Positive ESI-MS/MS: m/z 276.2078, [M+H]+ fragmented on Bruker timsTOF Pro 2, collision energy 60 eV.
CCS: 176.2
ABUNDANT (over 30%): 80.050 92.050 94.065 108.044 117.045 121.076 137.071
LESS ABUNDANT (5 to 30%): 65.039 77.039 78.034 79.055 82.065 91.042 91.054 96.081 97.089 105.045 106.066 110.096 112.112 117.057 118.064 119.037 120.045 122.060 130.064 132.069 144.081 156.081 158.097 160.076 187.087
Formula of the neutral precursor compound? C16H25N3O. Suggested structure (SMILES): CC(N(C)C(=O)c1ccc(CN(C)C)nc1)C1(C)CC1.
